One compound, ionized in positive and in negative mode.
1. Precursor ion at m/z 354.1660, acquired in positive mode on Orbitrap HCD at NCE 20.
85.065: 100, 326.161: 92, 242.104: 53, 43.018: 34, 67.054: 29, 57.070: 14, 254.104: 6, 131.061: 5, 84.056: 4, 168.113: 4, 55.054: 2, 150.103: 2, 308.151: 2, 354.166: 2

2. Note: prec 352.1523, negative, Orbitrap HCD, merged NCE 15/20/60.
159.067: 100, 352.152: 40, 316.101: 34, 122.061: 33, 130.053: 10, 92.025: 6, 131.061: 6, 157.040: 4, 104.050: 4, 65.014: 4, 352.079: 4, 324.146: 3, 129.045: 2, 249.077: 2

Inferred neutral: 353.1587 from 354.1660 as [M+H]+, 353.1596 from 352.1523 as [M-H]-
formula: C17H19N7O2
fragments: from the [M-H]- precursor, 159.067 C8H7N4-; 131.061 C8H7N2-; 130.053 C8H6N2-; 122.061 C7H8NO-; 92.025 C4H2N3-
smiles: O=C(Cc1ccc(-n2cnnn2)cc1)Nc1cnn(CC2CCCO2)c1
